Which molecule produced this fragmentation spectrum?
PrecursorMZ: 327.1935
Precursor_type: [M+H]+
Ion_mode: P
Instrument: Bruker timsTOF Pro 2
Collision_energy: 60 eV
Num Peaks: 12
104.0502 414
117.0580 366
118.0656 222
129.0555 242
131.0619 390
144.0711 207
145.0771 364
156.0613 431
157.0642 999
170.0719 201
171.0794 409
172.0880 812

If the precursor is [M+H]+, then M = 327.1935 - 1.0073 = 326.1862 Da.
Mass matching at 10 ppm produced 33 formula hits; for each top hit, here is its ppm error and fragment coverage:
C14H23FN6O2 -1.3 ppm, 67%
C17H22N6O +2.2 ppm, 83%
C15H27N4O2P -2.9 ppm, 71%
C9H26N8O3S +4.2 ppm, 65%
Best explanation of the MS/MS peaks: C17H22N6O (+2.2 ppm, RDBE 10).
Can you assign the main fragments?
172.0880 C10H10N3+, loss of C7H13N3O
170.0719 C10H8N3+, loss of C7H15N3O
131.0619 C8H7N2+, loss of C9H16N4O
104.0502 C7H6N+, loss of C10H17N5O
Structural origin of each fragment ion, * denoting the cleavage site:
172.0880 *Cc1cn(C)nc1-c1ccncc1
170.0719 *Cc1cn(C)nc1-c1ccncc1
Taken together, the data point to CN1C(=O)NC2CN(Cc3cn(C)nc3-c3ccncc3)CCC21 (C17H22N6O).
